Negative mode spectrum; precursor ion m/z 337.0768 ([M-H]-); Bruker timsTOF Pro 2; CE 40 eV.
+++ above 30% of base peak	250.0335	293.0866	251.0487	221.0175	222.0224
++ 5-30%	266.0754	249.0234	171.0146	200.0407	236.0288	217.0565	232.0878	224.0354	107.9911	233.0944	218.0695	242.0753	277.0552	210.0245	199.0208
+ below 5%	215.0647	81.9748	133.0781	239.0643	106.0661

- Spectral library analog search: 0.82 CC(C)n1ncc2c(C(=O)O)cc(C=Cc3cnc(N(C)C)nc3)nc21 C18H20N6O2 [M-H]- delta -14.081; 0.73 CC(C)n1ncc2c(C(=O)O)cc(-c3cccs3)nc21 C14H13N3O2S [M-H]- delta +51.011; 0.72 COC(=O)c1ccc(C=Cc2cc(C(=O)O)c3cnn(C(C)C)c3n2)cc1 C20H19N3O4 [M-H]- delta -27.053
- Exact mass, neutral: 338.0837
- Which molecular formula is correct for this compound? C17H14N4O2S
- SMILES: c12nc(C=Cc3cc(C#N)cs3)cc(C(=O)O)c1cnn2C(C)C
